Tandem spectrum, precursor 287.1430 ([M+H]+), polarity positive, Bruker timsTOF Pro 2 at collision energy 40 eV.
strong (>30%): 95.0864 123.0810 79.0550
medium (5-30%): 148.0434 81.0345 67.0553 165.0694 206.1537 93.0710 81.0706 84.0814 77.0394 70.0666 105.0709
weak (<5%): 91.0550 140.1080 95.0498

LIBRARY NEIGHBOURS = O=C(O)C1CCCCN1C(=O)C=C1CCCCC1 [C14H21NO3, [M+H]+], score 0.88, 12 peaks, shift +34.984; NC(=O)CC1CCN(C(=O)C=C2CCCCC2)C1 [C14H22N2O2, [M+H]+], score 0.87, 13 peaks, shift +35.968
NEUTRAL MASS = 286.1351
CANDIDATE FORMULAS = C11H16F2N6O (+1.3 ppm), C13H22N2O3S (+2.1 ppm), C7H23N6O2PS (+5.7 ppm), C15H23ClO3 (+7.5 ppm); 27 CHNOPSFCl formulas within 10 ppm
FORMULA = C13H22N2O3S
PRECURSOR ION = C13H23N2O3S+
FRAGMENTS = 123.0810 C8H11O+, 95.0864 C7H11+, 79.0550 C6H7+
RDBE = 4
SMILES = NS(=O)(=O)CC1CCCN1C(=O)C1C2CCCCC21
